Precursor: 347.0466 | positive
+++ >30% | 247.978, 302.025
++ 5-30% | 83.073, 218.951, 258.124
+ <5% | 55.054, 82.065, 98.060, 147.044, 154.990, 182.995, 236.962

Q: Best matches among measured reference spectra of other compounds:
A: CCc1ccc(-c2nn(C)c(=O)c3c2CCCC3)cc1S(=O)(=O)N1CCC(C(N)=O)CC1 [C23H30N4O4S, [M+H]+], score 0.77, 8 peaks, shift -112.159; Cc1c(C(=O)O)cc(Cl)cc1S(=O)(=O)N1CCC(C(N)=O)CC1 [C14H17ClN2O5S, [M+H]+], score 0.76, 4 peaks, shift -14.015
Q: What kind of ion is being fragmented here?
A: [M+H]+
Q: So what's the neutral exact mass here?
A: 346.0390
Q: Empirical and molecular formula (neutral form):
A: C13H15ClN2O5S
Q: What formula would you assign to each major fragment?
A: 302.025 C12H13ClNO4S+; 247.978 C8H7ClNO4S+; 218.951 C7H4ClO4S+; 83.073 C5H9N+; 82.065 C5H8N+
Q: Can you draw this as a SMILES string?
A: NC(=O)C1CCCN(S(=O)(=O)c2ccc(C(=O)O)cc2Cl)C1
Q: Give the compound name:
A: 4-[(3-carbamoylpiperidin-1-yl)sulfonyl]-3-chlorobenzoic acid
Q: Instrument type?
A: Orbitrap ID-X
Q: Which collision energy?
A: 30% (normalized)
